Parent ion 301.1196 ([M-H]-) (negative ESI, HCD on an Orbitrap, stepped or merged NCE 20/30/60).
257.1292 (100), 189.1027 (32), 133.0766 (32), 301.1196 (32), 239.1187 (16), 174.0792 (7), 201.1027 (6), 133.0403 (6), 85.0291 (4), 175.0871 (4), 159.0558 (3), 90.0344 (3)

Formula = C16H18N2O4
Rdbe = 9
Smiles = c1c(NC(=O)C2(C(=O)O)CC2)cccc1N1CCCCC1=O
